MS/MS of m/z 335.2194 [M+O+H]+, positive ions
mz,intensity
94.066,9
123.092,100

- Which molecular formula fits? C16H26N6O
- Annotate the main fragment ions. 123.092 C7H11N2+; 94.066 C6H8N+
- Best-matching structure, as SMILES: Cc1nn(C)c(C)c1CN1CCCC(O)(Cc2nncn2C)C1
- Instrument: Bruker timsTOF Pro 2
- CE: 60 eV
- CCS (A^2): 185.3
